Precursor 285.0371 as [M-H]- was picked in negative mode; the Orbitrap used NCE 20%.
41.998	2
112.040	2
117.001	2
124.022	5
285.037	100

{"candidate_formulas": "C11H14N2O3S2 (-0.7 ppm), C16H8F2O3 (+0.8 ppm), C10H14Cl2F2N2O (-2.6 ppm), C11H9ClF2N4O (+3.8 ppm); 28 CHNOPSFCl formulas within 5 ppm", "formula": "C11H14N2O3S2", "precursor_ion": "C11H13N2O3S2-", "fragments": "124.022 C6H6NS-", "diagnostic_ions": "41.998 = cyanate", "smiles": "O=C(NS(=O)(=O)C1CCC1)c1cnc(C2CC2)s1"}
